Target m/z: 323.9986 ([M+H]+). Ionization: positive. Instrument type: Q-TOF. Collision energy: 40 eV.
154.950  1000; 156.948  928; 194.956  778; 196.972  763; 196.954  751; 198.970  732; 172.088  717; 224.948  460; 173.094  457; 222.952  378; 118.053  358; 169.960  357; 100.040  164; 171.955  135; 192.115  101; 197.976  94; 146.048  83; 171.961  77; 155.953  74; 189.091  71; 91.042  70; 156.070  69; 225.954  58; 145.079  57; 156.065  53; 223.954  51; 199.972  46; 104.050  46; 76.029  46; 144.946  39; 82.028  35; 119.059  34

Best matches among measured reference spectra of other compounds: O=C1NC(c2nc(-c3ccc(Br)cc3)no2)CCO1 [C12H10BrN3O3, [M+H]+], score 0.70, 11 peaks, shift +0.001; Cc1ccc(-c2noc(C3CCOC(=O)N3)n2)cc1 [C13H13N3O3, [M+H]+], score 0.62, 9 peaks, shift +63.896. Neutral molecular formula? C12H10BrN3O3. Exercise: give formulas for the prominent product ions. 196.972 C7H6BrN2+; 194.956 C7H4BrN2+; 173.094 C10H11N3+; 172.088 C10H10N3+; 154.950 C6H4Br+. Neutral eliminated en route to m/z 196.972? C5H5NO3. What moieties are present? carbamate, benzene ring, aryl bromide. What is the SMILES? CC1OC(=O)NC1c1nc(-c2ccc(Br)cc2)no1.
